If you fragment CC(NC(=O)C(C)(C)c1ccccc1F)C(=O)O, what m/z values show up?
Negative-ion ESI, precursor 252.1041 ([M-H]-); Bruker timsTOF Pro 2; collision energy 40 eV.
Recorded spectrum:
strong (>30%): 160.078 145.054
medium (5-30%): 158.062 [C10H8NO-] 133.067
weak (<5%): 144.084 119.051 114.020 [C4H4NO3-]
